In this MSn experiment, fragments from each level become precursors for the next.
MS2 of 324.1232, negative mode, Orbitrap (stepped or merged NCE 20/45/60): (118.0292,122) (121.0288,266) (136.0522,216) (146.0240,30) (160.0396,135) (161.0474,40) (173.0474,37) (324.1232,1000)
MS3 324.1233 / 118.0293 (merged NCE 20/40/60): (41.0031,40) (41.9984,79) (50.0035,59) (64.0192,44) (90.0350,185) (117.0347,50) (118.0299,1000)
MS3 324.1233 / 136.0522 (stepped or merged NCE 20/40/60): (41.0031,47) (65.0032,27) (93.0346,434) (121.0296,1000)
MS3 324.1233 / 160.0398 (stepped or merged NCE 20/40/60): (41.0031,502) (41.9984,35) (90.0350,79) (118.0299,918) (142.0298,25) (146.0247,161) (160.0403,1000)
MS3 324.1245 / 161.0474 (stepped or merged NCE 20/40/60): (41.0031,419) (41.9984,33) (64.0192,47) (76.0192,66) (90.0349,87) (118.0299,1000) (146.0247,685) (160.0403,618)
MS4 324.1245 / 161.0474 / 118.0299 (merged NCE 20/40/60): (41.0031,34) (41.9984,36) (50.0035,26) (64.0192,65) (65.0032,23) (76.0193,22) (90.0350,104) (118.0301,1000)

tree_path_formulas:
C19H18NO4-, minus C11H10NO2 gives C8H8O2-
C19H18NO4-, minus C10H12O2 gives C9H6NO2-
C19H18NO4-, minus C10H11O2 gives C9H7NO2-, minus C2H3O gives C7H4NO-
- Adduct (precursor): [M-H]-
- What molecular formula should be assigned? C19H19NO4
- Deduced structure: COc1ccc(CCNc2cc(=O)oc3ccccc23)cc1OC
- Molecule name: 4-{[2-(3,4-dimethoxyphenyl)ethyl]amino}-2H-chromen-2-one
